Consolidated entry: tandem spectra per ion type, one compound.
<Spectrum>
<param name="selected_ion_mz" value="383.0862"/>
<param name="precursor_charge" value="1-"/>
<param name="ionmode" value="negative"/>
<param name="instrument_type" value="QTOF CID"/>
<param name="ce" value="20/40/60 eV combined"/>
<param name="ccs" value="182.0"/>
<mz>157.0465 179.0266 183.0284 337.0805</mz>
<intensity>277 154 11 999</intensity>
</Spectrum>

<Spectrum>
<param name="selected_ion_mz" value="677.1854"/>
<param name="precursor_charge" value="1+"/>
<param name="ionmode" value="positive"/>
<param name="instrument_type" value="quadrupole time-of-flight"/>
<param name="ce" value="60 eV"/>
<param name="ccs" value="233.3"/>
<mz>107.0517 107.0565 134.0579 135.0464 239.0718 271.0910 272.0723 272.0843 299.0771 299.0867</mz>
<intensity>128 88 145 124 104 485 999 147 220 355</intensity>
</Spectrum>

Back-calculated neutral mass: 338.0880 from 383.0862 as [M+HCOO]-; 338.0891 from 677.1854 as [2M+H]+.
Suggest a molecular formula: C16H13F3N2O3
Can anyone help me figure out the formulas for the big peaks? from the [2M+H]+ precursor, 272.0723 C15H11FNO3+
SMILES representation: c1ccc(CC(=O)Nc2ccc(F)c(C(N)=O)c2)cc1OC(F)F
